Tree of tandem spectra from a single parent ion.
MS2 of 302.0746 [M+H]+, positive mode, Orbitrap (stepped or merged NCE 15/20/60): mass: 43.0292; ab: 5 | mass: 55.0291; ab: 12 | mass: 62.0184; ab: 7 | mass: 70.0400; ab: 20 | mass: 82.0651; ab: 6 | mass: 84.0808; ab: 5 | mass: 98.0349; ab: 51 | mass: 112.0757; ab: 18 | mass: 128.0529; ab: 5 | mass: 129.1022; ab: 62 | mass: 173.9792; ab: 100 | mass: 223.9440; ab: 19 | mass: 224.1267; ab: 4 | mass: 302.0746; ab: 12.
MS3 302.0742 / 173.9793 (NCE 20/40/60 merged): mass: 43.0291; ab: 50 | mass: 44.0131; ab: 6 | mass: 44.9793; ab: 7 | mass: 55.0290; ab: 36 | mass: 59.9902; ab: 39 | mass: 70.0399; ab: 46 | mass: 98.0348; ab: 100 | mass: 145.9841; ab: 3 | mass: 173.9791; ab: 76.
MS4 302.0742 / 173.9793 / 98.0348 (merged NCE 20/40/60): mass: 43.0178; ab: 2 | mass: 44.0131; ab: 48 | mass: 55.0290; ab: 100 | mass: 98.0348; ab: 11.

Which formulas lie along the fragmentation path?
C10H16N5O2S2+, minus C6H12N2O gives C4H4N3OS2+
- Provide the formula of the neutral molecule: C10H15N5O2S2
- SMILES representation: NC(=O)C1CCN(C(=O)CSc2nnc(N)s2)CC1
